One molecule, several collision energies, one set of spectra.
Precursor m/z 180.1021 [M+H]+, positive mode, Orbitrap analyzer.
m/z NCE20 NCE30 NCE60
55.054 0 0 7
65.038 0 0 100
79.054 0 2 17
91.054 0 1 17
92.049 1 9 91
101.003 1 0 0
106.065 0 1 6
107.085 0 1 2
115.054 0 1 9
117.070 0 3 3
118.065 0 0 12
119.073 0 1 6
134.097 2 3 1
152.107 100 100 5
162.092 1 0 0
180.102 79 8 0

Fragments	152.107 C9H14NO+, 118.065 C8H8N+, 92.049 C6H6N+, 91.054 C7H7+
Formula	C10H13NO2
Class	Pyridinecarboxylic acids and derivatives
Np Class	Alkaloids; Nicotinic acid alkaloids; Pyridine alkaloids
Smiles	CCCCc1ccc(C(=O)O)nc1
Name	fusaric acid
Reported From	Fusarium oxysporum, Fusarium fujikuroi, Gibberella nygamai, Gibberella fujikuroi and others
